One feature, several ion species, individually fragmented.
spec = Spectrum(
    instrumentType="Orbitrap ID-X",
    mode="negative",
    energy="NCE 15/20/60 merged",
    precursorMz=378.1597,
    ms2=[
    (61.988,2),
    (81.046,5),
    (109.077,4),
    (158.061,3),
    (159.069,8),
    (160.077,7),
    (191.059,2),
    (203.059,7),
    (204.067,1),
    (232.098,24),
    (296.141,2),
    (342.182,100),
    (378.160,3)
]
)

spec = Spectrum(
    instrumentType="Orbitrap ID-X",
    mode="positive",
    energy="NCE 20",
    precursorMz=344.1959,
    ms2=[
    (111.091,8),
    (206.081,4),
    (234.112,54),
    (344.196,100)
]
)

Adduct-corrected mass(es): 343.1903 from 378.1597 as [M+Cl]-; 343.1886 from 344.1959 as [M+H]+.
Q: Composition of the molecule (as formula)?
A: C19H25N3O3
Q: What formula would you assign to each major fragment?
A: from the [M+Cl]- precursor, 342.182 C19H24N3O3-, 232.098 C13H14NO3-, 160.077 C10H10NO-, 109.077 C6H9N2-, 81.046 C4H5N2-
Q: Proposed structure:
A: CCOC(=O)C1=C(C)NC2=C(C(=O)CCC2)C1c1cnn(CC)c1C
Q: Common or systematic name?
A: ethyl 4-(1-ethyl-5-methyl-1H-pyrazol-4-yl)-2-methyl-5-oxo-1,4,5,6,7,8-hexahydro-3-quinolinecarboxylate
